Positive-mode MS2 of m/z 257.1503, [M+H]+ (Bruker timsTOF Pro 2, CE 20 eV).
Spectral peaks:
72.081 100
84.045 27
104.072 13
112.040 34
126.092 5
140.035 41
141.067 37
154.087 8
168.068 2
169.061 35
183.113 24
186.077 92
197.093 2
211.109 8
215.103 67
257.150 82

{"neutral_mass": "256.1423", "fragments": "215.103 C9H15N2O4+, 186.077 C8H12NO4+, 169.061 C7H9N2O3+, 141.067 C6H9N2O2+, 140.035 C6H6NO3+, 112.040 C5H6NO2+, 84.045 C4H6NO+, 72.081 C4H10N+", "neutral_losses": "C3H6 (propene) to 215.103", "formula": "C12H20N2O4", "groups": "ester; amide; lactam", "smiles": "CCOC(=O)CNC(=O)C1CC(=O)N(C(C)C)C1", "name": "ethyl 2-{[5-oxo-1-(propan-2-yl)pyrrolidin-3-yl]formamido}acetate"}
